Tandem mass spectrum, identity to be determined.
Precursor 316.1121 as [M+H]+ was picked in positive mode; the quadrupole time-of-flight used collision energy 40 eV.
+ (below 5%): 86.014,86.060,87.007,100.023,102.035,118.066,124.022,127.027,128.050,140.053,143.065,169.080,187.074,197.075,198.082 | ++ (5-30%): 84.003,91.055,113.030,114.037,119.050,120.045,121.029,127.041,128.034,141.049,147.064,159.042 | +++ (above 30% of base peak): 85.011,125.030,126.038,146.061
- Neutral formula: C16H17N3O2S
- What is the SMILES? Cc1nc(CCNC(=O)C(C)Oc2ccccc2C#N)cs1
